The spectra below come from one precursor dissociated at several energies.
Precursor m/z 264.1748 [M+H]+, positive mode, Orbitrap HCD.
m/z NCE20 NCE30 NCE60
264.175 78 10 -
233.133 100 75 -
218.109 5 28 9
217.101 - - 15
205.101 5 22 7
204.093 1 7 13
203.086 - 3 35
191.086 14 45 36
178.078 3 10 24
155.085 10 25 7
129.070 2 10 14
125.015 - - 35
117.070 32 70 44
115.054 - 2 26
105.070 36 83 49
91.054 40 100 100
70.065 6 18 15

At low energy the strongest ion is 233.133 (C18H17+), but at high energy 91.054 (C7H7+) outgrows it.
1. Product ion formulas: 233.133 C18H17+; 218.109 C17H14+; 217.101 C17H13+; 205.101 C16H13+; 204.093 C16H12+; 203.086 C16H11+; 191.086 C15H11+; 178.078 C14H10+
2. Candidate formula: C19H21N
3. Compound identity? nortriptyline
4. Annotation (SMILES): CNCCC=C1c2ccccc2CCc2ccccc21
